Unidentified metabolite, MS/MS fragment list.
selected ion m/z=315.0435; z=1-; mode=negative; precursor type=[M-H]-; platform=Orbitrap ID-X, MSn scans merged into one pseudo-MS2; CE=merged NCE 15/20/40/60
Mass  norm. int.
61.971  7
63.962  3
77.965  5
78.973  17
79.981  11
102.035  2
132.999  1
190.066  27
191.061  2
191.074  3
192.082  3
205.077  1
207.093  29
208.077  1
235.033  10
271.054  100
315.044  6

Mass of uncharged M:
316.0518
Molecular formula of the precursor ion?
C15H11N2O4S-
Give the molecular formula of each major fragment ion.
271.054 C14H11N2O2S-, 207.093 C14H11N2-, 192.082 C14H10N-, 190.066 C14H8N-, 61.971 NOS-
Determine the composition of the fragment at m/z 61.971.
NOS-
Identify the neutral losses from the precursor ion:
CO2 (carbon dioxide) to 271.054
Molecular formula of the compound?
C15H12N2O4S
Rings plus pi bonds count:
11
Which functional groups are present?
carboxylic acid; aniline nitrogen; sulfonamide; benzene ring
Molecular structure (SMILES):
CN(C1=NS(=O)(=O)c2ccccc21)c1ccccc1C(=O)O
